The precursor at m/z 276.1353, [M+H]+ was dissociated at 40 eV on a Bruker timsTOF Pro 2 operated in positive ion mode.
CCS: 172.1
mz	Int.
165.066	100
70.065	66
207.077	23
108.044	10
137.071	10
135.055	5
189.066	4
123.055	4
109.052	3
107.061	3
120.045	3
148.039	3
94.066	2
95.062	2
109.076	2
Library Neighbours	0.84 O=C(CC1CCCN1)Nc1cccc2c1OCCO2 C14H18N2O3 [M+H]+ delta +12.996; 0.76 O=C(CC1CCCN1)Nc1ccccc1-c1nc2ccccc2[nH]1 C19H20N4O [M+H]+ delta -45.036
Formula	C14H17N3O3
Smiles	C1CCC(CC(=O)Nc2ccc3c(c2)OCC(=O)N3)N1
